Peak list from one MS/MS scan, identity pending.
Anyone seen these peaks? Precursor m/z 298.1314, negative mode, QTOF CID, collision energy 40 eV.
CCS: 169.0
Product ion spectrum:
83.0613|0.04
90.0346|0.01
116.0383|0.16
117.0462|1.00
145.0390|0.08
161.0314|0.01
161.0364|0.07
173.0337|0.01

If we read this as [M-H]-, the neutral should be 298.1314 + 1.0073 = 299.1387 Da.
Candidates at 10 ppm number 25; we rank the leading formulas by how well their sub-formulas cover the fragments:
C15H17N5O2 +1.5 ppm, 99%
C12H21N5O2S -9.8 ppm, 99%
C10H18ClN9 +4.4 ppm, 98%
Fragment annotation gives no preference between C15H17N5O2 and C12H21N5O2S; C15H17N5O2 is the formula (+1.5 ppm, RDBE 10).
Main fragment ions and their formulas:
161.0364 C8H5N2O2-, loss of C7H11N3
145.0390 C8H5N2O-, loss of C7H11N3O
117.0462 C7H5N2-, loss of C8H11N3O2
116.0383 C7H4N2-, loss of C8H12N3O2
Everything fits n1nc(C)n(CCC)c1COC(=O)c1cccc2cn[nH]c12, a C15H17N5O2 molecule.
